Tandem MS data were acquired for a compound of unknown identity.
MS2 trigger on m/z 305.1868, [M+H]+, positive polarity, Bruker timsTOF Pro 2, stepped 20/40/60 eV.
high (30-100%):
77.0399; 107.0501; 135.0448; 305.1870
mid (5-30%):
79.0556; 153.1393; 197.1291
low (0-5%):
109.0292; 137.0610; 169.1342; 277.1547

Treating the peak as [M+H]+ leaves a neutral of 305.1868 - 1.0073 = 304.1795 Da.
Within 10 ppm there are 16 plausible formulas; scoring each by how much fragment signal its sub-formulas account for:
C10H24N8OS +0.5 ppm, 99%
C17H24N2O3 +2.7 ppm, 100%
C12H25ClN6O +5.5 ppm, 61%
C11H25N6O2P +6.1 ppm, 58%
C10H21FN8O2 +7.8 ppm, 58%
Consensus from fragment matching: C17H24N2O3 (+2.7 ppm error, RDBE 7).
Sub-formulas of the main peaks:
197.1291 C10H17N2O2+, loss of C7H8O
153.1393 C9H17N2+, loss of C8H8O3
135.0448 C8H7O2+, loss of C9H18N2O
107.0501 C7H7O+, loss of C10H18N2O2
79.0556 C6H7+, loss of C11H18N2O3
77.0399 C6H5+, loss of C11H20N2O3
Spectrum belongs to 2-[1-(2-cyclopropylfuran-3-carbonyl)piperidin-4-yl]-N,N-dimethylacetamide (C17H24N2O3); structure given as CN(C)C(=O)CC1CCN(C(=O)c2ccoc2C2CC2)CC1.
